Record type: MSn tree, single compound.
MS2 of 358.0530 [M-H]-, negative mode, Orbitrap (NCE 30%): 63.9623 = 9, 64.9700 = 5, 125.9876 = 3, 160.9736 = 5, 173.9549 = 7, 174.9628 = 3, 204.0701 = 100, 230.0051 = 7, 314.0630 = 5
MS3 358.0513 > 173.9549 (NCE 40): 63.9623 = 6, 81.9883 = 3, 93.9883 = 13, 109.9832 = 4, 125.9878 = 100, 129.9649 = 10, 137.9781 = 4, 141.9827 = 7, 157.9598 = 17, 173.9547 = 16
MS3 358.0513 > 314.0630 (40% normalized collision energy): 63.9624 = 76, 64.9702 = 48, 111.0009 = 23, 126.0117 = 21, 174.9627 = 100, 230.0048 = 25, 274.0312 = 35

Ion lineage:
C15H17ClNO5S- -(C9H14NO3)-> C6H3ClO2S-
C15H17ClNO5S- -(CO2)-> C14H17ClNO3S-
Formula	C15H18ClNO5S
Smiles	c1(Cl)cc(C(=O)O)cc(S(=O)(=O)N(CC2CCOC2)C2CC2)c1
Name	3-chloro-5-{cyclopropyl[(oxolan-3-yl)methyl]sulfamoyl}benzoic acid
